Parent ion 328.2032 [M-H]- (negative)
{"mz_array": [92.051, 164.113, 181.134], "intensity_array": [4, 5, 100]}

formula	C19H27N3O2
fragments	181.134 C10H17N2O-, 92.051 C6H6N-
smiles	C1CCC(NC(=O)CCCc2ccccn2)(C(=O)NCC=C)CC1
instrument	Bruker timsTOF Pro 2
collision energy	40 eV
ccs	183.4
